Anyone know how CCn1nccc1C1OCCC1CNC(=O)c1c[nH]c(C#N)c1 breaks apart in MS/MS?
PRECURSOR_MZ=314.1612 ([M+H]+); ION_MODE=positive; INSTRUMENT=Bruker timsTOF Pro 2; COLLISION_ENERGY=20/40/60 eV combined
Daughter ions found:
Peak m/z | RA
81.047 | 0.05
83.050 | 0.07
91.030 | 0.05
94.066 | 0.06
106.066 | 0.03
109.077 | 0.04
119.025 | 0.69
119.063 | 0.03
121.077 | 0.13
133.077 | 0.04
136.100 | 0.03
137.108 | 0.07
148.100 | 0.03
149.108 | 0.07
151.088 | 0.06
161.109 | 0.04
167.119 | 1.00
179.119 | 0.70
196.145 | 0.02
314.161 | 0.21
CCS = 179.2
